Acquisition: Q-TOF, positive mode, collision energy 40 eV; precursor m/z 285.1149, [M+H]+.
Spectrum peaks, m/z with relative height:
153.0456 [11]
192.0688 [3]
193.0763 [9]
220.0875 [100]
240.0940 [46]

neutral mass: 284.1073
precursor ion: C15H14FN4O+
fragments: 240.0940 C14H11FN3+; 193.0763 C13H9N2+
neutral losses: CH3NO (formamide (or NH3 + CO)) to 240.0940
formula: C15H13FN4O
rdbe: 11
groups: amide, nitrile, benzene ring, pyridine, pyrrolidine
smiles: N#Cc1cc(N2CC(F)CC2C(N)=O)nc2ccccc12
